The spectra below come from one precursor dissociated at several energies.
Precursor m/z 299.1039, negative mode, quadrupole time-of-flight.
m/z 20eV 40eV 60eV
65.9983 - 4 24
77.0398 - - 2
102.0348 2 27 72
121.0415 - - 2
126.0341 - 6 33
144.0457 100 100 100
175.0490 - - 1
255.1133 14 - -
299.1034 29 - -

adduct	[M-H]-
fragments	255.1133 C15H15N2O2-, 144.0457 C9H6NO-, 126.0341 C9H4N-, 65.9983 C3NO-
formula	C16H16N2O4
smiles	O=C(O)C1CCCCN1C(=O)c1cc(-c2ccccc2)on1
